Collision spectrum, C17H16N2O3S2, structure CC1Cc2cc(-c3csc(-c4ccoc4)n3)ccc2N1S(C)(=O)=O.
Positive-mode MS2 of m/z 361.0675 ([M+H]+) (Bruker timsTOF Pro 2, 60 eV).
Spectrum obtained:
94.0292 3
110.9903 3
115.0551 8 "C9H7+"
130.0660 57 "C9H8N+"
141.0581 6
147.0271 57
172.0224 11 "C10H6NS+"
173.0302 66
174.0379 89 "C10H8NS+"
199.0380 5
206.0849 25
210.0377 4 "C13H8NS+"
211.0445 5
212.0533 16 "C13H10NS+"
238.0568 21
239.0646 33 "C14H11N2S+"
240.0535 15
241.0561 19 "C14H11NOS+"
267.0594 100 "C15H11N2OS+"
281.0748 7 "C16H13N2OS+"
CCS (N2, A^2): 187.2
